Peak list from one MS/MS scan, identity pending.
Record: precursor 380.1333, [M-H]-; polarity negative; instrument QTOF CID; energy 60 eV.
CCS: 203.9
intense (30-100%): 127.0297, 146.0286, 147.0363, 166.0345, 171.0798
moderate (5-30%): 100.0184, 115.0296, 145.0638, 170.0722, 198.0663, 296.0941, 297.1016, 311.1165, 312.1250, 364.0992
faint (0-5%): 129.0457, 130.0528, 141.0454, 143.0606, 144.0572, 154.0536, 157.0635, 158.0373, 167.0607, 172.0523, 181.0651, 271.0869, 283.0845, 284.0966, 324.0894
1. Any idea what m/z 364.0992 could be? C19H12F2N5O-
2. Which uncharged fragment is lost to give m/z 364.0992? CH4
3. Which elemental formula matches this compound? C20H17F2N5O
4. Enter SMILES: Cn1c(C2CC2)nc2cc(NC(=O)c3ccc4[nH]c(C(F)F)nc4c3)ccc21
